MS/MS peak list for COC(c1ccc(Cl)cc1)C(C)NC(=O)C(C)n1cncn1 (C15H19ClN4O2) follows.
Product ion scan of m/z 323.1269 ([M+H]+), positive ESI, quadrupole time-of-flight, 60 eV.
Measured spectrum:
Dominant: 115.0553 [C9H7+]; 116.0627 [C9H8+] | Intermediate: 91.0547 [C7H7+]; 103.0548 [C8H7+]; 125.0156 [C7H6Cl+]; 129.0710 [C10H9+]; 130.0641; 132.0835 [C9H10N+]; 133.0892 [C9H11N+]; 141.0697; 142.0786; 144.0810 [C10H10N+]; 149.0162 [C9H6Cl+]; 151.0321 [C9H8Cl+]; 153.0345; 155.0267 [C8H8ClO+]; 168.0579 [C9H11ClN+]; 178.0420 [C10H9ClN+] | Minor: 133.0840; 138.9956 [C7H4ClO+]
Ion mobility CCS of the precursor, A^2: 168.3
